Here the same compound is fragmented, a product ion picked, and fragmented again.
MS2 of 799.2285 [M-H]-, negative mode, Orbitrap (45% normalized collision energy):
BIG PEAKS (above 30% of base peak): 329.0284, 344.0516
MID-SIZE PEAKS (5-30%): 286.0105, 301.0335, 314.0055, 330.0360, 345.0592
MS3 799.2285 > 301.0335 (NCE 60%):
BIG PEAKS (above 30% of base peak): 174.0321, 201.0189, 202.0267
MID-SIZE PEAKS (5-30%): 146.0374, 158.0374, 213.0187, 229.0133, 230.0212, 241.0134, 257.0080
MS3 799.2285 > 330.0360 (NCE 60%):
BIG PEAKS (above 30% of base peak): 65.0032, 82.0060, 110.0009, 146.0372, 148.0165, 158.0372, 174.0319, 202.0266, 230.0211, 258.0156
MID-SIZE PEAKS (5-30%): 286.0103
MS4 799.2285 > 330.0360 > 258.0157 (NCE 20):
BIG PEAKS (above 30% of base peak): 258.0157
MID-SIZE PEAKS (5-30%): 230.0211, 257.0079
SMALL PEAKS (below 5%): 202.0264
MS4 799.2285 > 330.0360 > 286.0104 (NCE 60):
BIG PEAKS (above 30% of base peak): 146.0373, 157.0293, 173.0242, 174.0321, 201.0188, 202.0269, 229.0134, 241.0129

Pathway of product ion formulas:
C35H43O21- -(C20H34O14)-> C15H9O7-
C35H43O21- -(C19H33O13)-> C16H10O8- -(C2H4O)-> C14H6O7-
Give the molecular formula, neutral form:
C35H44O21
Which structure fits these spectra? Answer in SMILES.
COc1cc(-c2oc3cc(O)c(OC)c(O)c3c(=O)c2OC2OC(COC3OC(C)C(O)C(O)C3O)C(O)C(O)C2OC2OC(C)C(O)C(O)C2O)ccc1O
